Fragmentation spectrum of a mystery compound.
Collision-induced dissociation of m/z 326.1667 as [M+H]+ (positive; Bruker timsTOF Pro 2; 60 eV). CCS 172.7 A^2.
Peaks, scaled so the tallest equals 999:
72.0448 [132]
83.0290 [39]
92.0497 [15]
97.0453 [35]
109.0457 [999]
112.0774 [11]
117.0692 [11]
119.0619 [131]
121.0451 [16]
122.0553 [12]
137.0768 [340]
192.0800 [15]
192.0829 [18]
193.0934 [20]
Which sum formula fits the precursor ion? C19H21FN3O+. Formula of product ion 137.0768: C9H10F+. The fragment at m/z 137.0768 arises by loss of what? C10H11N3O. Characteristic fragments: 109.0457 = fluorobenzyl. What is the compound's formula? C19H20FN3O. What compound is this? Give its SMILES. CC(C)(C(=O)NCCn1cnc2ccccc21)c1ccc(F)cc1.
